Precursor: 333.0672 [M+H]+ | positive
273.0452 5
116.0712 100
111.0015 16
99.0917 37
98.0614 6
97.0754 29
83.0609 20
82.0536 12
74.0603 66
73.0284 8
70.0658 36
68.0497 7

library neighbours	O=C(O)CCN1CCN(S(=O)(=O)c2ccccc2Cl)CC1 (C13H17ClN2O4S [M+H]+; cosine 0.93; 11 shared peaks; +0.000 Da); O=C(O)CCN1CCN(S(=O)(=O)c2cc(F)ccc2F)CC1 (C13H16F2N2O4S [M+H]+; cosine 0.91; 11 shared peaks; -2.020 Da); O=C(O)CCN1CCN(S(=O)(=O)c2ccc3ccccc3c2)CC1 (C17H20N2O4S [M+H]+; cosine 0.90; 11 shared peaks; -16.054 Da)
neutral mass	332.0598
formula	C13H17ClN2O4S
rdbe	6
groups	carboxylic acid; tertiary amine; sulfonamide; benzene ring; piperazine; aryl chloride
smiles	O=C(O)CCN1CCN(S(=O)(=O)c2ccc(Cl)cc2)CC1
instrument	Bruker timsTOF Pro 2
collision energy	60 eV
ccs	176.7
